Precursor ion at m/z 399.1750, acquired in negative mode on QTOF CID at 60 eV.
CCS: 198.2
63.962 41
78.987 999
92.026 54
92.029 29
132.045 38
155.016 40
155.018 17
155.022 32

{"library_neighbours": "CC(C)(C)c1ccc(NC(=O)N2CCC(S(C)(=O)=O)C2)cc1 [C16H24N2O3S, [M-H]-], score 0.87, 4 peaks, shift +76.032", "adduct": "[M-H]-", "formula": "C22H28N2O3S", "fragments": "132.045 C8H6NO-, 78.987 CH3O2S-, 63.962 O2S-", "name": "N-(2-{[cyclohexyl(methyl)amino]methyl}phenyl)-3-methanesulfonylbenzamide", "smiles": "CN(Cc1ccccc1NC(=O)c1cccc(S(C)(=O)=O)c1)C1CCCCC1"}
